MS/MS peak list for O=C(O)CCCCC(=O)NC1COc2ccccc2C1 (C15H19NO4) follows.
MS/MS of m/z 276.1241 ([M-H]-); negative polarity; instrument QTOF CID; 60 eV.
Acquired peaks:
81.0346 100% / 82.0679 3% / 83.0508 65% / 93.0347 36% / 99.0816 24% / 100.0767 10% / 106.0425 14% / 107.0502 73% / 117.0330 6% / 119.0506 37% / 126.0923 10% / 131.0515 4% / 146.0610 4% / 148.0752 3%
